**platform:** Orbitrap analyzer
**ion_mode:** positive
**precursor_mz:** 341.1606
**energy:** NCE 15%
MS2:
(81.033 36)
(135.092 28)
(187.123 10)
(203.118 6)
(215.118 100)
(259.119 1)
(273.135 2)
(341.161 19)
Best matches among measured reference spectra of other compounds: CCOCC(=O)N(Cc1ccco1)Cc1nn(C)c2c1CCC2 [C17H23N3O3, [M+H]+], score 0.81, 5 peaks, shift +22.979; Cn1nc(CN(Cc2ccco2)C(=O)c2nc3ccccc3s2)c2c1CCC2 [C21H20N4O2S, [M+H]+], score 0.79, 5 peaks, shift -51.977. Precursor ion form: [M+H]+. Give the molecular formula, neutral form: C18H20N4O3. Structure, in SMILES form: Cc1cc(C(=O)N(Cc2cc(C3CC3)n(C)n2)Cc2ccco2)no1.
